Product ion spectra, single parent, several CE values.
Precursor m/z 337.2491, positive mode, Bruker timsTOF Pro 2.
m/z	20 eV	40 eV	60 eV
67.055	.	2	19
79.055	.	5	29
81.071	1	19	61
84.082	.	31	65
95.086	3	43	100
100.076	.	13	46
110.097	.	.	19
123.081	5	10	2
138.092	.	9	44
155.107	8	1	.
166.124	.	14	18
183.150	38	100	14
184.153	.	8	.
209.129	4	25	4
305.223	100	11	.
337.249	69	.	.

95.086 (C7H11+) becomes the base peak at high energy, while 305.223 (C18H29N2O2+) holds that role at low energy.
Which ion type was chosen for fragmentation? [M+H]+. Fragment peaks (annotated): 305.223 C18H29N2O2+; 209.129 C11H17N2O2+; 183.150 C10H19N2O+; 166.124 C10H16NO+; 138.092 C8H12NO+; 110.097 C7H12N+; 100.076 C5H10NO+; 95.086 C7H11+. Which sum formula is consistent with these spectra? C19H32N2O3. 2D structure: COC1CCCC(CC(=O)N2CCC(N3CCCCC3=O)CC2)C1.
